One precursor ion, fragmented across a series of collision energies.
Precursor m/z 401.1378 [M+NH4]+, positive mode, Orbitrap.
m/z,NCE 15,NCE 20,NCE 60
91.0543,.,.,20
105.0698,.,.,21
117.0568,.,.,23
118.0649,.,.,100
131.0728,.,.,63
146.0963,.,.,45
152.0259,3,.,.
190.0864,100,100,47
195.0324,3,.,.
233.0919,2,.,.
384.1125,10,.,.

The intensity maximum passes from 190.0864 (C11H12NO2+) at low energy to 118.0649 (C8H8N+) at high energy.
- For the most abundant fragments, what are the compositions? 384.1125 C20H19ClN3O3+, 190.0864 C11H12NO2+, 146.0963 C10H12N+, 131.0728 C9H9N+, 118.0649 C8H8N+, 117.0568 C8H7N+, 105.0698 C8H9+, 91.0543 C7H7+
- Based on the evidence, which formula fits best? C20H18ClN3O3
- Any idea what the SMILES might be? C1COC(=O)N1c1cccc(C(C)NC(=O)c2cc3cc(Cl)ccc3[nH]2)c1
